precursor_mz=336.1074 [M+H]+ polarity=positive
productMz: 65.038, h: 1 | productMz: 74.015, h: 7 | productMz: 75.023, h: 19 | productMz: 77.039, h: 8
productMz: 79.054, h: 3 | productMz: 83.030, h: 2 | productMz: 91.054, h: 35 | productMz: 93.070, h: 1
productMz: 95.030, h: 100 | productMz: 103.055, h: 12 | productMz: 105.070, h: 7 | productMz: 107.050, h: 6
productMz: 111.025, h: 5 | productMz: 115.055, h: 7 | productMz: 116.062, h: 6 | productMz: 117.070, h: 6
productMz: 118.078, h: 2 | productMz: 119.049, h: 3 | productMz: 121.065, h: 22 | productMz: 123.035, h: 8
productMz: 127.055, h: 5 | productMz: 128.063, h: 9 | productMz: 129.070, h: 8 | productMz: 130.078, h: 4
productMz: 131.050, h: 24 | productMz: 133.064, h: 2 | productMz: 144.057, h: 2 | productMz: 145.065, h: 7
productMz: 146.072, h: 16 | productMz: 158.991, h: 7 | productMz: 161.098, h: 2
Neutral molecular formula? C17H18FNO3S
Determine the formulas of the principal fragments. 146.072 C10H10O+; 131.050 C9H7O+; 128.063 C10H8+; 121.065 C8H9O+; 103.055 C8H7+; 95.030 C6H4F+; 91.054 C7H7+; 75.023 C6H3+
Diagnostic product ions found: 91.054 = benzyl/tropylium; 77.039 = phenyl
SMILES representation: COc1ccccc1C1CCN(S(=O)(=O)c2ccccc2F)C1
Instrument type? Bruker timsTOF Pro 2
CE: 60 eV
Collision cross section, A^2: 166.8
